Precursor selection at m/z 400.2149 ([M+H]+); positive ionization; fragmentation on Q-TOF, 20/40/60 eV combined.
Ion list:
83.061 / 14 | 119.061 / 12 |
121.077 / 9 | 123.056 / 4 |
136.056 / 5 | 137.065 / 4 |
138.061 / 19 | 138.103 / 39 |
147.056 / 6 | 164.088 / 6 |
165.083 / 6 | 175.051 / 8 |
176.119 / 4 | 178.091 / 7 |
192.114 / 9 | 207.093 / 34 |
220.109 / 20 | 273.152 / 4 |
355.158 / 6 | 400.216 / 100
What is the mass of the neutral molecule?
399.2071
Peak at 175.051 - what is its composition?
C9H7N2O2+
Neutral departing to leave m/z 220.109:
C10H13FN2
Elemental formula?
C21H26FN5O2
What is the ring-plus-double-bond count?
11
Present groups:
amide, lactam, aniline nitrogen, benzene ring, piperazine, imidazole, aryl fluoride
Proposed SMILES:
CCN1C(=O)CC(C(=O)N2CCN(c3cccc(F)c3)CC2)C1c1nccn1C
Name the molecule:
(4S,5S)-1-ethyl-4-[4-(3-fluorophenyl)piperazine-1-carbonyl]-5-(1-methyl-1H-imidazol-2-yl)pyrrolidin-2-one
